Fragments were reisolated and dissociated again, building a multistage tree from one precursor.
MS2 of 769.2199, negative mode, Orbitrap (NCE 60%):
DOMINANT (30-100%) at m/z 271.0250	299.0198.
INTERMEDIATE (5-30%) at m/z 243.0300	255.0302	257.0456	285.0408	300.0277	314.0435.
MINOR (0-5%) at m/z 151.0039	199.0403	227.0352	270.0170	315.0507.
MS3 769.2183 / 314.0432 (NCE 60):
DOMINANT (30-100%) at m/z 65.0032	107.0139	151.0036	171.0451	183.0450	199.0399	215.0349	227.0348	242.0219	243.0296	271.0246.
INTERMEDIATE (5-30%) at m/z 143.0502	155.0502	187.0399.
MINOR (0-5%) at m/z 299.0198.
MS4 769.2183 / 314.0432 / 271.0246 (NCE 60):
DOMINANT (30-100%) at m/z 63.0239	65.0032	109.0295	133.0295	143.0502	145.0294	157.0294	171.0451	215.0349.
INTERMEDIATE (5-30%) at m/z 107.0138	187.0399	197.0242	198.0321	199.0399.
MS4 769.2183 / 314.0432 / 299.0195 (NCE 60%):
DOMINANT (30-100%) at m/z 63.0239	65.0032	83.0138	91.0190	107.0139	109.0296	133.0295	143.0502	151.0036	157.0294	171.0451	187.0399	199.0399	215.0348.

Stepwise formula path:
C34H41O20-, minus C18H31O13 gives C16H10O7-, minus C2H3O gives C14H7O6-
C34H41O20-, minus C18H31O13 gives C16H10O7-, minus CH3 gives C15H7O7-
adduct: [M-H]-
formula: C34H42O20
smiles: C1(O)C(O)C(COC2OC(C)C(O)C(O)C2O)OC(Oc2c(-c3ccc(O)c(OC)c3)oc3cc(O)cc(O)c3c2=O)C1OC1OC(C)C(O)C(O)C1O
name: Typhaneoside
